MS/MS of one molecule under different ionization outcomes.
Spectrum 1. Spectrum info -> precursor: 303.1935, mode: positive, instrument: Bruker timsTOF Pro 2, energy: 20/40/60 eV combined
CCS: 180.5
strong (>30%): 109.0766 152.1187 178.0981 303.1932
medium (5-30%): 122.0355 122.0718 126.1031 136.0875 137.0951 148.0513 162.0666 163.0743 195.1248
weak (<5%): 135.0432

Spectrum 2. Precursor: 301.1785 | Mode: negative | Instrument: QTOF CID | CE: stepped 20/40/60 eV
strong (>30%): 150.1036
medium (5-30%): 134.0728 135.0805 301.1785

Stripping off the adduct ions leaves 302.1862 from 303.1935 as [M+H]+; 302.1858 from 301.1785 as [M-H]-.
- Formula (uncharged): C15H22N6O
- Product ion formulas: from the [M-H]- precursor, 150.1036 C8H12N3-; 134.0728 C7H8N3-
- Structure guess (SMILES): CC(NC(=O)Nc1cnc(C(C)(C)C)nc1)c1cnn(C)c1
